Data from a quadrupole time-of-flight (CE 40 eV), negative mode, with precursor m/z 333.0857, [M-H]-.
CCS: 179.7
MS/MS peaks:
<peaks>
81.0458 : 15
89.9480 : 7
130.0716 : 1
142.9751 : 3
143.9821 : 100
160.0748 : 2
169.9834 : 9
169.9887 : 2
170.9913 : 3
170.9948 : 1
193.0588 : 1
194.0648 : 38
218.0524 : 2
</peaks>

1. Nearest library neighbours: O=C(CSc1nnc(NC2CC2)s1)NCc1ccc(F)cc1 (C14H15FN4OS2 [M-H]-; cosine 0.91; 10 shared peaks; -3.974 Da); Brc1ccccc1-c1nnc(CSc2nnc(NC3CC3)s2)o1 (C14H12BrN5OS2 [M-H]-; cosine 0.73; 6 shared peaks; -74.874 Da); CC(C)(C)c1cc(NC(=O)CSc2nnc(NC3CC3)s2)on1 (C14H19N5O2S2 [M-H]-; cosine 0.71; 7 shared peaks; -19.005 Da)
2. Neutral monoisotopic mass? 334.0922
3. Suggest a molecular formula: C15H18N4OS2
4. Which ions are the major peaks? 194.0648 C10H12NOS-, 169.9834 C5H4N3S2-, 143.9821 C4H4N2S2-
5. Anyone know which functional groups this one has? amide, thioether, benzene ring
6. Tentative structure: CC(NC(=O)CSc1nnc(NC2CC2)s1)c1ccccc1
